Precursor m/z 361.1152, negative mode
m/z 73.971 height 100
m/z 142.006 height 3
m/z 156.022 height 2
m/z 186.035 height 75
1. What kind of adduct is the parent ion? [M-H]-
2. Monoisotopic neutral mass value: 362.1224
3. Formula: C14H20F2N4O3S
4. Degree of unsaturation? 6
5. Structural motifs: amide, morpholine
6. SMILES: O=C(COc1nsnc1N1CCOCC1)NCC1CCCC1(F)F
7. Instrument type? Bruker timsTOF Pro 2
8. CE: 60 eV
9. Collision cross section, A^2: 179.4
